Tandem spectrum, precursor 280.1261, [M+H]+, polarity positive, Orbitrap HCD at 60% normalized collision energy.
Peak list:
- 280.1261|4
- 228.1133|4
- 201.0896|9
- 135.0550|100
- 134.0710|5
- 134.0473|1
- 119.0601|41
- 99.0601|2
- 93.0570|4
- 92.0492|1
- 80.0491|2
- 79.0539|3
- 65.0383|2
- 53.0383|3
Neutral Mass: 279.1183
Formula: C14H15F2N3O
Smiles: n1oc(C2(C(F)F)CCCC2)nc1-c1cncc(C)c1
